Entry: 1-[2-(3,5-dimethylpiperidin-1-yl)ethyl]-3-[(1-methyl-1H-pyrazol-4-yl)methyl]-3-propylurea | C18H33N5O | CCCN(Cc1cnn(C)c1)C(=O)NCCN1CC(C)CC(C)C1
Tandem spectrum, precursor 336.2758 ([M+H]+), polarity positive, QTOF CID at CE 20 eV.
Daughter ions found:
183.1498,1.000 [C10H19N2O+] | 336.2763,0.686 [C18H34N5O+] | 223.1557,0.315 [C11H19N4O+] | 95.0608,0.108 [C5H7N2+] | 154.1343,0.072 [C8H16N3+]
Collision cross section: 186.4
